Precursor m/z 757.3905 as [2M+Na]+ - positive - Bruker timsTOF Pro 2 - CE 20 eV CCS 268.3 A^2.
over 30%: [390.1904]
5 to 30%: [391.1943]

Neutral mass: 367.2008. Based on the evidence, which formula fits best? C20H25N5O2. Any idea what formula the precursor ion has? C40H50N10NaO4+.
